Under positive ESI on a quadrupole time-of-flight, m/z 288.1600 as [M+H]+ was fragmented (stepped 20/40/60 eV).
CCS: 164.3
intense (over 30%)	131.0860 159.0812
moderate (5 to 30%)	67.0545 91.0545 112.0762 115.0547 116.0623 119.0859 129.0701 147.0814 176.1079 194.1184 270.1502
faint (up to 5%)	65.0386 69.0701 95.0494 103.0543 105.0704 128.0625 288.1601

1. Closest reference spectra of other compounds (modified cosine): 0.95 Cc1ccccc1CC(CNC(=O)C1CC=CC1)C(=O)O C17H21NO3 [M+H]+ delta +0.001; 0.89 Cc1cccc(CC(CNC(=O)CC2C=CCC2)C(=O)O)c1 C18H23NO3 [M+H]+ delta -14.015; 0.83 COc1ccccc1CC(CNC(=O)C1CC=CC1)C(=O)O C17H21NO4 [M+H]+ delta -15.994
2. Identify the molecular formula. C17H21NO3
3. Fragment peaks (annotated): 176.1079 C11H14NO+; 159.0812 C11H11O+; 147.0814 C10H11O+; 131.0860 C10H11+; 116.0623 C9H8+; 112.0762 C6H10NO+; 91.0545 C7H7+; 67.0545 C5H7+
4. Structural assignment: Cc1cccc(CC(CNC(=O)C2CC=CC2)C(=O)O)c1
